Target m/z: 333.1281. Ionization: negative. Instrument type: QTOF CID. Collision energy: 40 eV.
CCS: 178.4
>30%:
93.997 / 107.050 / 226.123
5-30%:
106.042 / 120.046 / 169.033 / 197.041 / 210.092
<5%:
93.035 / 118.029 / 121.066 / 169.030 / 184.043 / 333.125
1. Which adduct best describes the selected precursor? [M-H]-
2. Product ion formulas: 226.123 C15H16NO-, 107.050 C7H7O-, 93.997 CH4NO2S-
3. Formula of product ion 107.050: C7H7O-
4. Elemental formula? C17H22N2O3S
5. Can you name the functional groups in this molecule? methoxy, secondary amine, sulfonamide, benzene ring
6. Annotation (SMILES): CNS(=O)(=O)c1cccc(C(C)NCc2cccc(OC)c2)c1
